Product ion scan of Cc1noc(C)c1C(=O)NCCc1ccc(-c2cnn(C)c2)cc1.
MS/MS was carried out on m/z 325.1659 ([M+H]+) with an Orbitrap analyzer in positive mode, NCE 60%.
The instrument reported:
82.0286 [100%] [C4H4NO+]
185.1071 [60%] [C12H13N2+]
144.0806 [56%]
142.0497 [38%]
143.0728 [35%]
157.0757 [30%] [C10H9N2+]
43.0179 [25%] [C2H3O+]
158.0963 [25%]
172.0993 [22%] [C11H12N2+]
117.0698 [21%]
124.0391 [18%] [C6H6NO2+]
130.0650 [17%] [C9H8N+]
